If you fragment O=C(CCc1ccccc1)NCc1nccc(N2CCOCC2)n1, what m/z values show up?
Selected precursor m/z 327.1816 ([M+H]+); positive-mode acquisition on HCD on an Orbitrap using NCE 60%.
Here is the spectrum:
86.0595 268 C4H8NO+
91.0540 97 C7H7+
105.0695 323 C8H9+
166.0972 172 C8H12N3O+
178.0971 158 C9H12N3O+
179.1051 110 C9H13N3O+
195.1237 999 C9H15N4O+
